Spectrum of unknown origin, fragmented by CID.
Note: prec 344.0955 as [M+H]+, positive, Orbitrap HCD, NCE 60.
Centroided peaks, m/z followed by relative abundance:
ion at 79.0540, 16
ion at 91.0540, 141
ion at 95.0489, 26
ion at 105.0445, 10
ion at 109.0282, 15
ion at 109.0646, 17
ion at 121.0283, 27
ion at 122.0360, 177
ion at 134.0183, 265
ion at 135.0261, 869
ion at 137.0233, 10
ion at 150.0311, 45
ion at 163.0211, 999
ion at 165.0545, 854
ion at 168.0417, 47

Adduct [M+H]+ -> M = 344.0955 - 1.0073 = 343.0882 Da
Formula: C18H17NO4S, +1.1 ppm, RDBE 11 (one of 41 candidates at 5 ppm).
Annotated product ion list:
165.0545 C9H9O3+, loss of C9H9NOS
163.0211 C9H7OS+, loss of C9H11NO3
135.0261 C8H7S+, loss of C10H11NO4
134.0183 C8H6S+, loss of C10H12NO4
122.0360 C7H6O2+, loss of C11H12NO2S
Annotation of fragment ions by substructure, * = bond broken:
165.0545 *C(=O)c1cccc(OC)c1OC
163.0211 *Cc1cc(-c2ccoc2)cs1
Final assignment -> N-{[4-(furan-3-yl)thiophen-2-yl]methyl}-2,3-dimethoxybenzamide, C18H17NO4S, COc1cccc(C(=O)NCc2cc(-c3ccoc3)cs2)c1OC
